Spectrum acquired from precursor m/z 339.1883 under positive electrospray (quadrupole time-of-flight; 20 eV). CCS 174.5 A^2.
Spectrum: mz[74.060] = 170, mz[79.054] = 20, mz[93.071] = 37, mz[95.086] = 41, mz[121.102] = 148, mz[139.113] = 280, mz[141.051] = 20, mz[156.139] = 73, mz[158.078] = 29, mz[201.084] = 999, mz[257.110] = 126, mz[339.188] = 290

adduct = [M+H]+
formula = C18H24F2N2O2
smiles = O=C(NCCc1ccc(F)cc1F)NC1CCOC2(CCCC2)C1
